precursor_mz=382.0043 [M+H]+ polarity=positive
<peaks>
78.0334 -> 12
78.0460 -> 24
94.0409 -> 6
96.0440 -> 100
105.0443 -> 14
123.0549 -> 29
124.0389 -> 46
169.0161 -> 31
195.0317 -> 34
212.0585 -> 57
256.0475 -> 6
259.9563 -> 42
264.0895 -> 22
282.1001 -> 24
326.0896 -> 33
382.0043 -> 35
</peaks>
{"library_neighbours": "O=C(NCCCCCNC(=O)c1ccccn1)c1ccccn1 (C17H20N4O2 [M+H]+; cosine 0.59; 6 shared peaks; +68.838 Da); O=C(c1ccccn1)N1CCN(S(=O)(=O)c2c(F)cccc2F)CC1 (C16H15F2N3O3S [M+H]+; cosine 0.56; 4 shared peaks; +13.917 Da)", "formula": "C14H12IN3O2", "precursor_ion": "C14H13IN3O2+", "fragments": "259.9563 C8H7INO+; 123.0549 C6H7N2O+; 105.0443 C6H5N2+; 78.0460 C6H6+; 78.0334 C5H4N+", "rdbe": "10", "name": "N-[(E)-(3-iodo-4-methoxyphenyl)methylideneamino]pyridine-2-carboxamide", "smiles": "COc1ccc(C=NNC(=O)c2ccccn2)cc1I", "instrument": "Orbitrap ID-X", "collision_energy": "stepped or merged NCE 20/30/60"}
